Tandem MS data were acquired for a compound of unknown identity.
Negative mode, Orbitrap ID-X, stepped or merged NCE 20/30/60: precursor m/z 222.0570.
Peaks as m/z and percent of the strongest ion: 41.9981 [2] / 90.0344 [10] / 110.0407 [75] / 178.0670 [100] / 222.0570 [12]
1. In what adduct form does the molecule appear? [M-H]-
2. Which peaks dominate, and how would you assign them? 178.0670 C10H9FNO-; 110.0407 C6H5FN-; 90.0344 C6H4N-
3. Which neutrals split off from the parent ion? CO2 (carbon dioxide) to 178.0670
4. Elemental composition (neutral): C11H10FNO3
5. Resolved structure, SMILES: O=C(O)C1(C(=O)Nc2cccc(F)c2)CC1
